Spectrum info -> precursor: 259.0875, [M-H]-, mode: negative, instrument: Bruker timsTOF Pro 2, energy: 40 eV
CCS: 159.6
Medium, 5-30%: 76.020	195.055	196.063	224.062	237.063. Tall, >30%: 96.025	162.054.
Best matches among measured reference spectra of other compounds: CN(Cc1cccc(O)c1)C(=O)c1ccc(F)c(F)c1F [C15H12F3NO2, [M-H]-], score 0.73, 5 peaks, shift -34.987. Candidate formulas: C11H17ClF4 (-2.7 ppm), C14H13FN2O2 (-5.1 ppm), C6H14F2N4O5 (+6.0 ppm), C15H17O2P (-7.1 ppm); 24 CHNOPSFCl formulas within 10 ppm. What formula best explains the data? C14H13FN2O2. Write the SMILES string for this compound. Cc1ccc(NC(=O)c2ccncc2F)c(C)c1O.
